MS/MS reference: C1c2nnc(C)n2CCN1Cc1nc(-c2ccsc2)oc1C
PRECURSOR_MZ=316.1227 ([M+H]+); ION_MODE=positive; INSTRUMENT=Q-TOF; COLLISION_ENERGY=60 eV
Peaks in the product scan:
82.995 3 C4H3S+
83.048 2
96.056 3 C4H6N3+
110.006 100
110.072 5 C5H8N3+
111.079 2
123.067 4 C5H7N4+
137.083 4 C6H9N4+
138.090 3
139.099 3 C6H11N4+
178.033 7 C9H8NOS+
Collision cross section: 167.3
